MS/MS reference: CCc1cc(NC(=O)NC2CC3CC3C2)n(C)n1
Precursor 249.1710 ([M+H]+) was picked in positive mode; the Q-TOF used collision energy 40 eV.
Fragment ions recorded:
m/z	rel_int
81.0449	7
96.0558	8
97.0635	6
98.0716	30
111.0796	18
124.0510	26
126.1030	100
152.0822	53
